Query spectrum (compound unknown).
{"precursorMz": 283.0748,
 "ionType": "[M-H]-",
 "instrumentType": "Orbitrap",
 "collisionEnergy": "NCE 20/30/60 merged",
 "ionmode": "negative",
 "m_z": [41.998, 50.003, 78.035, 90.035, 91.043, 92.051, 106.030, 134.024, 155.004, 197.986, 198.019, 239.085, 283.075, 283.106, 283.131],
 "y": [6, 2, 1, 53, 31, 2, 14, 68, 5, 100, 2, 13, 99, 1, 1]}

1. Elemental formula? C12H16N2O4S
2. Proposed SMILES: O=C(O)c1ccccc1NS(=O)(=O)N1CCCCC1
